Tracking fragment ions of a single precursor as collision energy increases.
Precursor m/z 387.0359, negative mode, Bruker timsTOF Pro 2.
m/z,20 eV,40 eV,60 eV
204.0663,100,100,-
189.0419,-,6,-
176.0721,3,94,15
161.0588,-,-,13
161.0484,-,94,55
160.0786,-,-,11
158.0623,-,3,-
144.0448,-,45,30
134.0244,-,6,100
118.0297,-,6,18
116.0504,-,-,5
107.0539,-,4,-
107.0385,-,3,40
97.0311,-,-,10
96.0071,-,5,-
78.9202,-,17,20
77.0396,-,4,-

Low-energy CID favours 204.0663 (C11H10NO3-), whereas high-energy CID favours 134.0244 (C7H4NO2-).
Adduct	[M-H]-
Fragments	204.0663 C11H10NO3-, 176.0721 C10H10NO2-, 161.0588 C10H9O2-, 161.0484 C9H7NO2-, 144.0448 C9H6NO-, 134.0244 C7H4NO2-, 118.0297 C7H4NO-, 107.0385 C6H5NO-
Formula	C18H17BrN2O3
Smiles	COc1ccccc1NC(=O)C1CC(=O)N(c2ccccc2Br)C1
Name	1-(2-bromophenyl)-N-(2-methoxyphenyl)-5-oxopyrrolidine-3-carboxamide
